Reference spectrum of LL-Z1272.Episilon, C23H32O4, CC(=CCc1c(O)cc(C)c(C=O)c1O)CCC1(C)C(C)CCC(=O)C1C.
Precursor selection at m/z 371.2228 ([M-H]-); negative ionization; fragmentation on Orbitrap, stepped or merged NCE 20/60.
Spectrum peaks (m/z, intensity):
Peak: 135.045 / 6 C8H7O2-
Peak: 136.053 / 16 C8H8O2-
Peak: 163.040 / 11 C9H7O3-
Peak: 164.048 / 22 C9H8O3-
Peak: 175.040 / 23
Peak: 203.071 / 3 C12H11O3-
Peak: 205.123 / 3 C13H17O2-
Peak: 371.220 / 100
